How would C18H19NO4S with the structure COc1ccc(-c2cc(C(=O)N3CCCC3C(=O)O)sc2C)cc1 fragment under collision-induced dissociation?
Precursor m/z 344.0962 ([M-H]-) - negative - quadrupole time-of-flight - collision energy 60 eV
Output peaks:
high:
187.022 [C11H7OS-] / 188.030 [C11H8OS-]
mid:
154.034 [C7H8NOS-] / 284.075 [C16H14NO2S-]
low:
186.014 [C11H6OS-]
